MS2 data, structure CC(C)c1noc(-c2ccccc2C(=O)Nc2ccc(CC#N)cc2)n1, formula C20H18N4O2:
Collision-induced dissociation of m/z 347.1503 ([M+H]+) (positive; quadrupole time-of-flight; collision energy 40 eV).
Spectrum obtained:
{"peak_list": [[90.0343, 4, "C6H4N+"], [102.0344, 5, "C7H4N+"], [117.0455, 3, "C7H5N2+"], [130.0295, 36, "C8H4NO+"], [145.0405, 2, "C8H5N2O+"], [173.0352, 100, "C9H5N2O2+"]]}
